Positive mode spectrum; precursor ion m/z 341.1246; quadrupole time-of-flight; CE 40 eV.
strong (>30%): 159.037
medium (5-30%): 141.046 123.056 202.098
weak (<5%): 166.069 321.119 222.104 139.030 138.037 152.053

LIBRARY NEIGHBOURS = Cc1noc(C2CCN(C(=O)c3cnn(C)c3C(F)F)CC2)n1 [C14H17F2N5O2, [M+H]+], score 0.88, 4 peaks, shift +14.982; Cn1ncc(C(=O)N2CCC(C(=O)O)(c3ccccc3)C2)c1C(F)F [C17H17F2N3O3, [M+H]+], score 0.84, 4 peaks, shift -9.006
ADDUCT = [M+H]+
CANDIDATE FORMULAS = C15H18F2N4OS (+1.1 ppm), C18H12N8 (-3.4 ppm), C14H22F2O5S (+5.1 ppm); 73 CHNOPSFCl formulas within 10 ppm
FORMULA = C15H18F2N4OS
FRAGMENTS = 159.037 C6H5F2N2O+, 141.046 C6H6FN2O+, 123.056 C6H7N2O+
SMILES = C(=O)(c1cnn(C)c1C(F)F)N1CCC(c2ncc(C)s2)CC1
